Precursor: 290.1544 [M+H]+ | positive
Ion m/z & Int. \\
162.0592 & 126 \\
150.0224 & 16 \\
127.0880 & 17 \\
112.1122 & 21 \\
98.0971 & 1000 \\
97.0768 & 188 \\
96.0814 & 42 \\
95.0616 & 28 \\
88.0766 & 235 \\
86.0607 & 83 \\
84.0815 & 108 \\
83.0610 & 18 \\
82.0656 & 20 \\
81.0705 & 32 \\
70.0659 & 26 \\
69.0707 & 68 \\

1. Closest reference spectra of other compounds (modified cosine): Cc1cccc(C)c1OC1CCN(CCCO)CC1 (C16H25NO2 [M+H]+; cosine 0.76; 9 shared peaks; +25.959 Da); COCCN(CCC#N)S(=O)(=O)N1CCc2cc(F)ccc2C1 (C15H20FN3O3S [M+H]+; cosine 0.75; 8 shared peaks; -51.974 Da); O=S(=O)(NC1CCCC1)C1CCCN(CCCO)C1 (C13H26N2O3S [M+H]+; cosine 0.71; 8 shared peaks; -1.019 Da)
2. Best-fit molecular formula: C12H23N3O3S
3. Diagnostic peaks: 84.0815 = tetrahydropyridinium (piperidine type)
4. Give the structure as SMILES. COCCN(CCC#N)S(=O)(=O)N1CCCC(C)C1
5. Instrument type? Bruker timsTOF Pro 2
6. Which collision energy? 40 eV
7. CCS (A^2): 157.5
